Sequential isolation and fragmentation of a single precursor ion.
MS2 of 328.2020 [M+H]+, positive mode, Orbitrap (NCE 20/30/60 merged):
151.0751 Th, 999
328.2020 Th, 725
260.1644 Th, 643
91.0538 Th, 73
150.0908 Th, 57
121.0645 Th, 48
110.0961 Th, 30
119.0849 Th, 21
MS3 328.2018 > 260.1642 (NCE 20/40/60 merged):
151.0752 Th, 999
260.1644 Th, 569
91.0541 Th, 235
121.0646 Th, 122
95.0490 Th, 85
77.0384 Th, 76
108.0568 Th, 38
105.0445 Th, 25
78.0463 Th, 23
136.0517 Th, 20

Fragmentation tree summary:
C19H26N3O2+ -(C3H4N2)-> C16H22NO2+
Q: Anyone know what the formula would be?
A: C19H25N3O2
Q: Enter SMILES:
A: COc1cc(CN2C3CCC2CC(n2cccn2)C3)cc(OC)c1
